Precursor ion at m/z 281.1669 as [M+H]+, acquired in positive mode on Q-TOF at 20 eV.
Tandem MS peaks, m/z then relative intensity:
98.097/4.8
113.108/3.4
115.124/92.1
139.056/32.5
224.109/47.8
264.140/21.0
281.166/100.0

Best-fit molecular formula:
C15H21FN2O2
Structure, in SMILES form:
COc1ccc(CC(=O)N2CC(C)NC(C)C2)cc1F
